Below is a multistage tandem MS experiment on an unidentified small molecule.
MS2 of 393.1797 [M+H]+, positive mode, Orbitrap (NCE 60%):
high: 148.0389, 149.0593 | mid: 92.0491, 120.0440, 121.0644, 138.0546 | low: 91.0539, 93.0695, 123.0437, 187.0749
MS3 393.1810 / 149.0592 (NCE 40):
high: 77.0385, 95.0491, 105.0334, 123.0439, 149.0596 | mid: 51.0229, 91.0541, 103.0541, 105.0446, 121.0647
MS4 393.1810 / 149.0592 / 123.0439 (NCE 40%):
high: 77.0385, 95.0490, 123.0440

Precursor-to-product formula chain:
C23H25N2O4+, minus C14H16N2O2 gives C9H9O2+, minus C2H2 gives C7H7O2+
Formula	C23H24N2O4
Smiles	NC(=O)c1cccc(C(=O)N2Cc3cc4c(cc3C3(CCCC3)C2)OCCO4)c1
